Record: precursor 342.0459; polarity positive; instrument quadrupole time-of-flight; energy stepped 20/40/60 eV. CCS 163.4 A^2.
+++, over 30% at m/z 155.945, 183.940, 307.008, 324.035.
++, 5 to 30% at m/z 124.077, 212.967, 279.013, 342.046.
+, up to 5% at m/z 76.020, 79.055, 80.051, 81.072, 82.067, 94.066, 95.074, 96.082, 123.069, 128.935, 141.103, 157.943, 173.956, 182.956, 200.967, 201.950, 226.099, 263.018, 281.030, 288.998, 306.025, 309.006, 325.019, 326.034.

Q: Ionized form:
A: [M+H]+
Q: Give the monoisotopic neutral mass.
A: 341.0375
Q: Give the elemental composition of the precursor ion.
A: C13H17BrN3O3+
Q: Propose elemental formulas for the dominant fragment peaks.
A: 324.035 C13H15BrN3O2+, 307.008 C13H12BrN2O2+, 306.025 C13H13BrN3O+, 279.013 C12H12BrN2O+, 212.967 C7H6BrN2O+, 183.940 C6H3BrNO+, 155.945 C5H3BrN+, 124.077 C7H10NO+
Q: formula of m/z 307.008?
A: C13H12BrN2O2+
Q: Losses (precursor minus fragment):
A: H2O (water) to 324.035, H4O2 (two waters) to 306.025
Q: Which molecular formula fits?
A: C13H16BrN3O3
Q: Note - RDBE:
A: 7
Q: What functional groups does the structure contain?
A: amide; alcohol; pyridine; piperidine; aryl bromide
Q: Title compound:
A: 2-[1-(3-bromopyridine-2-carbonyl)-3-hydroxypiperidin-3-yl]acetamide
Q: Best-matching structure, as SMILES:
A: NC(=O)CC1(O)CCCN(C(=O)c2ncccc2Br)C1
